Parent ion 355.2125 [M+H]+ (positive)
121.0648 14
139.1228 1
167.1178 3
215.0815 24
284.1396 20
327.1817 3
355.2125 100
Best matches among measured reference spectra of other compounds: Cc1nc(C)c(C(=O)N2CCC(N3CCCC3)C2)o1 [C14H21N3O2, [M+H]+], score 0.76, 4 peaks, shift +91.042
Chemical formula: C20H26N4O2
Main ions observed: 284.1396 C16H18N3O2+; 215.0815 C12H11N2O2+; 167.1178 C9H15N2O+; 121.0648 C8H9O+
Substructures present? amide; methoxy; tertiary amine; benzene ring; pyrrolidine; pyrazole
Structure, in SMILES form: n1(Cc2ccc(OC)cc2)cc(C(=O)N2CCC(N3CCCC3)C2)cn1
Instrument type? Orbitrap ID-X
Energy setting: 20% (normalized)
